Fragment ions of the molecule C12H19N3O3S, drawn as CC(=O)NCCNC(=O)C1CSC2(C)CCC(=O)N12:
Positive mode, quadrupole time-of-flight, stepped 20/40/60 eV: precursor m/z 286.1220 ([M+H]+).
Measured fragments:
[156.049 ... 100 C7H10NOS+; 268.112 ... 48 C12H18N3O2S+; 94.066 ... 38 C6H8N+; 184.044 ... 31 C8H10NO2S+; 286.123 ... 26 C12H20N3O3S+; 128.054 ... 23 C6H10NS+; 130.033 ... 18 C5H8NOS+; 86.061 ... 15 C4H8NO+; 226.102 ... 11 C10H16N3OS+; 183.059 ... 10 C8H11N2OS+; 122.061 ... 10 C7H8NO+; 98.061 ... 9 C5H8NO+]
CCS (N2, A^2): 161.4
